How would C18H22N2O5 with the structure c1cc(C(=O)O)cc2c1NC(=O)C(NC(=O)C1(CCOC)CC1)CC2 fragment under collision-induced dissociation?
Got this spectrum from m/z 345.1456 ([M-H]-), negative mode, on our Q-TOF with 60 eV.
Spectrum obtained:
106.0652 (100) C7H8N-
130.0669 (69) C9H8N-
116.0508 (63) C8H6N-
104.0508 (41) C7H6N-
132.0465 (37) C8H6NO-
155.0592 (24) C7H9NO3-
92.0566 (23)
132.0555 (22)
132.0429 (21)
144.0822 (19) C10H10N-
128.0498 (19) C9H6N-
144.0446 (18) C9H6NO-
CCS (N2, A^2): 189.7
